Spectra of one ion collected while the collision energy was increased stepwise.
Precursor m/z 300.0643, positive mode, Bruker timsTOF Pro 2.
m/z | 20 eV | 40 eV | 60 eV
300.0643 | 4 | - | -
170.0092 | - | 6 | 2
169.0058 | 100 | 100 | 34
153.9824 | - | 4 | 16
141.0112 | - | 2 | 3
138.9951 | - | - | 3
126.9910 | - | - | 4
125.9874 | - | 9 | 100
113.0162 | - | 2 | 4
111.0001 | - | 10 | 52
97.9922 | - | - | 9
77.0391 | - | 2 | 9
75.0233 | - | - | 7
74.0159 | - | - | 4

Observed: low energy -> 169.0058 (C8H6ClO2+) base peak; high energy -> 125.9874 (C6H3ClO+) base peak.
- What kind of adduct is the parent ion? [M+H]+
- Product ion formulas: 169.0058 C8H6ClO2+; 153.9824 C7H3ClO2+; 125.9874 C6H3ClO+; 111.0001 C6H4Cl+
- Candidate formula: C13H14ClNO5
- SMILES: COc1cc(Cl)ccc1C(=O)N1CCOC(C(=O)O)C1
